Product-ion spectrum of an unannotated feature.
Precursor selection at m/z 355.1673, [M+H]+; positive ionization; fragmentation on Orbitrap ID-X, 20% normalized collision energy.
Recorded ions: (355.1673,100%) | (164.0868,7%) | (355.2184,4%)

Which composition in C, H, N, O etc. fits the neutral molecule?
C18H19FN6O
Structure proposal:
CCc1cc(NC2CCCN(c3ccccc3F)C2=O)n2ncnc2n1
What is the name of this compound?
3-({5-ethyl-[1,2,4]triazolo[1,5-a]pyrimidin-7-yl}amino)-1-(2-fluorophenyl)piperidin-2-one
